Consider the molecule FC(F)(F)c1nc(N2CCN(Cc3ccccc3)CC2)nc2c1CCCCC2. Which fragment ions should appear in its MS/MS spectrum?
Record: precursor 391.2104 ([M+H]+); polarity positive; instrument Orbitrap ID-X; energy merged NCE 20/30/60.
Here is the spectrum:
(65.0383,23) (C5H5+)
(68.0492,24) (C4H6N+)
(91.0539,852) (C7H7+)
(134.0963,24) (C9H12N+)
(232.1059,53) (C10H13F3N3+)
(258.1215,249) (C12H15F3N3+)
(286.1529,33) (C14H19F3N3+)
(299.1481,159) (C14H18F3N4+)
(391.2098,999) (C21H26F3N4+)
